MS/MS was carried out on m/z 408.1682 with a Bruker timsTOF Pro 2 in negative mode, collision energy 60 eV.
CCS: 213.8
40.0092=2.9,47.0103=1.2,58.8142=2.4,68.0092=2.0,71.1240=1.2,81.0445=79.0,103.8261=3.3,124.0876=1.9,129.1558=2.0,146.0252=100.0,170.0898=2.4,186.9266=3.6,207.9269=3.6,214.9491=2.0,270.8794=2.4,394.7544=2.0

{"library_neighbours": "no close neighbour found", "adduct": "[M-H]-", "candidate_formulas": "C20H31Cl2F2NO (+1.0 ppm), C21H23N5O4 (+1.2 ppm), C15H29Cl2N7O2 (-1.2 ppm), C24H25ClFN3 (+8.2 ppm), C11H26F3N7O4S (+8.7 ppm); 110 CHNOPSFCl formulas within 10 ppm", "formula": "C21H23N5O4", "groups": "amide, imide, benzene ring, piperidine, pyrazole", "smiles": "NC(=O)c1cc(C2CCCN(C(=O)CCCN3C(=O)c4ccccc4C3=O)C2)n[nH]1"}
